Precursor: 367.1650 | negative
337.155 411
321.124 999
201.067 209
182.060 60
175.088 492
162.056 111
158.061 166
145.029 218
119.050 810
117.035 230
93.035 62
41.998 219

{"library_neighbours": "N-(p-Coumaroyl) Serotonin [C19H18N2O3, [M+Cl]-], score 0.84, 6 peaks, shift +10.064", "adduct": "[M-H]-", "formula": "C21H24N2O4", "precursor_ion": "C21H23N2O4-", "rdbe": "11", "class": "Alkaloids and derivatives / Macroline alkaloids", "smiles": "CC=C1CN2C3Cc4c([nH]c5ccccc45)C2(O)CC1C3(CO)C(=O)OC", "name": "19Z-16-epi-Voacarpine", "instrument": "Orbitrap ID-X, MSn scans merged into one pseudo-MS2", "collision_energy": "NCE 20/30/40/60 merged"}
